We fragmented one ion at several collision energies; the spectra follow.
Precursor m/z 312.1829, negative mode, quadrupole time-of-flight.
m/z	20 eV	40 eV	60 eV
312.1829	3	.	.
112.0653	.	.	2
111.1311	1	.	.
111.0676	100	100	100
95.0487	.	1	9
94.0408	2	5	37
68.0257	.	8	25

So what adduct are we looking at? [M-H]-
Which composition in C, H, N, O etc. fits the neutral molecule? C17H23N5O
Write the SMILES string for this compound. CC(NC(=O)NC(c1ccccc1)C1CCCC1)c1nc[nH]n1
